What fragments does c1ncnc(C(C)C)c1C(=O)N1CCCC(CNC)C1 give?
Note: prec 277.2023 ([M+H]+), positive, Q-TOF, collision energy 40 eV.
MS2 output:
149.071 (int. 1.00)
131.061 (int. 0.32)
121.077 (int. 0.16)
98.097 (int. 0.13)
104.050 (int. 0.11)
94.066 (int. 0.06)
129.139 (int. 0.05)
151.087 (int. 0.03)
122.061 (int. 0.03)
77.039 (int. 0.03)
124.076 (int. 0.03)
119.061 (int. 0.03)
